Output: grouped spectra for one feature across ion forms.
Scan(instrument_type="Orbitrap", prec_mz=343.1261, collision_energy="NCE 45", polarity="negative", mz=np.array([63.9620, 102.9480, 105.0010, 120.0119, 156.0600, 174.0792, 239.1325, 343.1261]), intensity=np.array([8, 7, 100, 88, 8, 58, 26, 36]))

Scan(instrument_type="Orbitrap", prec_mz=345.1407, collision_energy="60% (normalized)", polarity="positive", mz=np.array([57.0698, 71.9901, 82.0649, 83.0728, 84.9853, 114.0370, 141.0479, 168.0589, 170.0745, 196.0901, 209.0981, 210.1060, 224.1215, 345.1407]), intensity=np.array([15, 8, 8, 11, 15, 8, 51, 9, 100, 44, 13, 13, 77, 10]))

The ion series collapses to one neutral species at 344.1334 from 343.1261 as [M-H]-; 344.1334 from 345.1407 as [M+H]+.
- Which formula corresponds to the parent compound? C14H24N4O2S2
- Main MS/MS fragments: from the [M+H]+ precursor, 224.1215 C11H18N3S+; 196.0901 C9H14N3S+; 170.0745 C7H12N3S+; 141.0479 C6H9N2S+; 57.0698 C4H9+
- Translate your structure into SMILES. CC(C)(C)c1nnc(N2CCCC(NS(=O)(=O)C3CC3)C2)s1
